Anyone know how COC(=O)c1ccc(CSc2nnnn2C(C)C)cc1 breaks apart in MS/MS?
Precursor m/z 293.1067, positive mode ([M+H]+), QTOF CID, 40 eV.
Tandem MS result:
121.0653(100),149.0605(54),149.0063(8),118.0415(5),91.0543(5),77.0385(4),90.0465(3),121.0112(3)
Collision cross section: 167.2
